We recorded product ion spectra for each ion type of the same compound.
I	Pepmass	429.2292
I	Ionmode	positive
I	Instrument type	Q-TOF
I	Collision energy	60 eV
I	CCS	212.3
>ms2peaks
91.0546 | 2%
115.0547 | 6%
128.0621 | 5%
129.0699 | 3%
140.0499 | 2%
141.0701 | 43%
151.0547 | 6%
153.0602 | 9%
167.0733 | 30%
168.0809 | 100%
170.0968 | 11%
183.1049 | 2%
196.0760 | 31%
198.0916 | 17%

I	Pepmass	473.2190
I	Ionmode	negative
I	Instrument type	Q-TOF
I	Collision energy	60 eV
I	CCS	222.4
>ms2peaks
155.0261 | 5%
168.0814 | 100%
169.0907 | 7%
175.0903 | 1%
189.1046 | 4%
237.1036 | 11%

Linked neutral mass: 428.2219 from 429.2292 as [M+H]+; 428.2208 from 473.2190 as [M+HCOO]-
Question: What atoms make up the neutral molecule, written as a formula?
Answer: C26H28N4O2
Question: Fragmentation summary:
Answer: from the [M+H]+ precursor, 198.0916 C13H12NO+; 196.0760 C13H10NO+; 170.0968 C12H12N+; 168.0809 C12H10N+; 167.0733 C12H9N+
Question: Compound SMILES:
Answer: Cc1nc(-c2ccccc2)ccc1C(=O)N1CCN(CC(=O)NCc2ccccc2)CC1
